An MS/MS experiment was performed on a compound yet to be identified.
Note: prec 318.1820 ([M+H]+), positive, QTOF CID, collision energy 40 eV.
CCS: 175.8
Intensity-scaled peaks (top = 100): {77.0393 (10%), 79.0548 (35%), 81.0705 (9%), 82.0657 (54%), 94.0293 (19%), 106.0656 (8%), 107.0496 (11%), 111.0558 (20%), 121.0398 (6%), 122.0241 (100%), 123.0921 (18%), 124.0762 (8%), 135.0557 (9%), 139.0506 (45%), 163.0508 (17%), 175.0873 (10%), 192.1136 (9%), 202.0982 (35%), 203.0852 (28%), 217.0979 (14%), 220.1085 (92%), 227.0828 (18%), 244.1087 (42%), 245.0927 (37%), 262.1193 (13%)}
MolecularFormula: C17H23N3O3
What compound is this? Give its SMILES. CCC(C)Oc1cc(C(=O)N2C3CCC2CC(=O)NC3)ccn1
